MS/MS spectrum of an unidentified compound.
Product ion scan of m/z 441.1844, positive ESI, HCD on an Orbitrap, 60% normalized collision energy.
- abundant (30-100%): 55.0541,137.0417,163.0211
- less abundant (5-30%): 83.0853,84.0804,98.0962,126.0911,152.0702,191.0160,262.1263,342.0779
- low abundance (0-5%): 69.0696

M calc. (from [M+H]+): 441.1844 - 1.0073 = 440.1771 Da
104 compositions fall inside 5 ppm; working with C24H28N2O4S (+0.3 ppm; RDBE 12).
MS2 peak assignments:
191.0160 C10H7O2S+, loss of C14H22N2O2
163.0211 C9H7OS+, loss of C15H22N2O3
137.0417 C8H9S+, loss of C16H20N2O4
83.0853 C6H11+, loss of C18H18N2O4S
55.0541 C4H7+, loss of C20H22N2O4S
Answer: C24H28N2O4S, CC1CCN(C(=O)c2cc3c(s2)CCC(C(=O)Nc2ccc4c(c2)OCCO4)C3)CC1
